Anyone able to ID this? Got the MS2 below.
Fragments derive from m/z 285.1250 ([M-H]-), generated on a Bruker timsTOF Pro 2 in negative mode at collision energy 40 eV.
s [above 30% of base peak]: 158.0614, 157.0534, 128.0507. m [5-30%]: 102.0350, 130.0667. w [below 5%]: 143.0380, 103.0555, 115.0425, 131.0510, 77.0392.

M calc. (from [M-H]-): 285.1250 + 1.0073 = 286.1323 Da
31 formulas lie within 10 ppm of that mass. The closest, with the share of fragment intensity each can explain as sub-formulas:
C7H20FN6O3P +1.5 ppm, 68%
C16H18N2O3 +1.9 ppm, 98%
C10H19N6O2P +5.5 ppm, 98%
C9H15FN8O2 +7.3 ppm, 99%
Tie-break: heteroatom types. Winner C16H18N2O3 (+1.9 ppm, RDBE 9); runner-up C9H15FN8O2 needs more element kinds.
Fragment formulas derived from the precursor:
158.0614 C10H8NO-, loss of C6H9NO2
157.0534 C10H7NO-, loss of C6H10NO2
143.0380 C9H5NO-, loss of C7H12NO2
130.0667 C9H8N-, loss of C7H9NO3
128.0507 C9H6N-, loss of C7H11NO3
Parts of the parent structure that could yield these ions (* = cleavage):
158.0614 *c1cc(=O)c2ccccc2n1C
157.0534 *c1cc(=O)c2ccccc2n1C
143.0380 *c1cc(=O)c2ccccc2n1*
Hence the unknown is Cn1c(C(=O)NCC2CCCO2)cc(=O)c2ccccc21, corresponding to C16H18N2O3.
